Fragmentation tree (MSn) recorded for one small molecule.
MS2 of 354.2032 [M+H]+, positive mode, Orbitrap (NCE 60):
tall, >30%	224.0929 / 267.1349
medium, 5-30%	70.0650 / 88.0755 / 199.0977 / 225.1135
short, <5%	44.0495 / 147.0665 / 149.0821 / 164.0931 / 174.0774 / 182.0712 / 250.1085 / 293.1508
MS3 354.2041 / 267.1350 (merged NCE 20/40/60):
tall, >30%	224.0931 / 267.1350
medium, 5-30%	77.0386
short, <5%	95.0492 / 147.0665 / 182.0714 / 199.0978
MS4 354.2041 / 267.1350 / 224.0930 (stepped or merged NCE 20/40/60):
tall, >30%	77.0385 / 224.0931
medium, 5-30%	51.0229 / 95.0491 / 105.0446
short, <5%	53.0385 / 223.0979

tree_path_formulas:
C18H24N7O+, minus C4H9NO gives C14H15N6+, minus C2H5N gives C12H10N5+
Which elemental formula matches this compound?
C18H23N7O
Any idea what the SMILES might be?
C1CN(CCO)CCN1c1nc(Nc2ccccc2)c2cnn(C)c2n1
